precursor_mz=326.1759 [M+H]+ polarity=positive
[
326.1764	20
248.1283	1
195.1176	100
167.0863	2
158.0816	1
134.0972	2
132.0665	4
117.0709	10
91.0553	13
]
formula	C20H23NO3
diagnostic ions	91.0553 = benzyl/tropylium
smiles	CC(NC(=O)C1COCCO1)C(c1ccccc1)c1ccccc1
instrument	Bruker timsTOF Pro 2
collision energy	20 eV
ccs	178.2
